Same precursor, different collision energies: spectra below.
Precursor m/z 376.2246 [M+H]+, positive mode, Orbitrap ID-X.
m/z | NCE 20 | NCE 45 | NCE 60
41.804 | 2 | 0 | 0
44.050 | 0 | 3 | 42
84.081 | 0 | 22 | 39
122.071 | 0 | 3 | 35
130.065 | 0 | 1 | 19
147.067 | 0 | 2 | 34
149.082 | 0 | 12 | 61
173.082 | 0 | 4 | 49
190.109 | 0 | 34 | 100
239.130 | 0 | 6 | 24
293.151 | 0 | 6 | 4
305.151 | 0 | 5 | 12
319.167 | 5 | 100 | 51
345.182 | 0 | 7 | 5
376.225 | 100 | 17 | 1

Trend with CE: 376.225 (C21H26N7+) dominant early, 190.109 (C9H12N5+) dominant late.
Question: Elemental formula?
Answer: C21H25N7
Question: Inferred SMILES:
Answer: Cc1cc(Nc2cc(N3CCN(C)CC3)nc(C=Cc3ccccc3)n2)n[nH]1
